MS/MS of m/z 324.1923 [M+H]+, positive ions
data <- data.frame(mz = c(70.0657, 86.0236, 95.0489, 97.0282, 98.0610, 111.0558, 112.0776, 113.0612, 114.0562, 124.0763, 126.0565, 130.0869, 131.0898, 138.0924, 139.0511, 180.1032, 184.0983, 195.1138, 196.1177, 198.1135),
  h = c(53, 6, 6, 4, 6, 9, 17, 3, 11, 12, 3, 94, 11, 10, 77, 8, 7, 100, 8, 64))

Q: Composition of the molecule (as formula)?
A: C16H25N3O4
Q: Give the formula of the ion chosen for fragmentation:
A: C16H26N3O4+
Q: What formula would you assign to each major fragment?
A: 198.1135 C10H16NO3+; 195.1138 C10H15N2O2+; 139.0511 C6H7N2O2+; 130.0869 C6H12NO2+; 124.0763 C7H10NO+; 114.0562 C5H8NO2+; 112.0776 C6H10NO+; 70.0657 C4H8N+
Q: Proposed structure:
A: C(C)(C)(C)c1noc(CCCC(=O)N2CCCC2CC(=O)O)n1
Q: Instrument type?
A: Bruker timsTOF Pro 2
Q: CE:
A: 40 eV
Q: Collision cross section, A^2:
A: 176.2
